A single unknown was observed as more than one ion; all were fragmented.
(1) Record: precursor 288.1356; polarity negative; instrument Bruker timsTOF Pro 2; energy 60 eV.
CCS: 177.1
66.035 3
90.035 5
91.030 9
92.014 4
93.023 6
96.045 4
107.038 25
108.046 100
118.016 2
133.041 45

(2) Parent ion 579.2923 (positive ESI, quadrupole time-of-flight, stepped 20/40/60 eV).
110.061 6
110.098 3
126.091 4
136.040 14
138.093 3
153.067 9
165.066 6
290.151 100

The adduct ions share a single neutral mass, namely 289.1429 from 288.1356 as [M-H]-; 289.1425 from 579.2923 as [2M+H]+.
Empirical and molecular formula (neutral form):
C15H19N3O3
MS2 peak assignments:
from the [M-H]- precursor, 133.041 C7H5N2O-, 108.046 C6H6NO-, 107.038 C6H5NO-, 93.023 C5H3NO-, 91.030 C5H3N2-
Putative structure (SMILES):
CCc1noc(CC)c1CNC(=O)c1ccc(O)nc1C
Putative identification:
N-[(3,5-diethyl-1,2-oxazol-4-yl)methyl]-6-hydroxy-2-methylpyridine-3-carboxamide
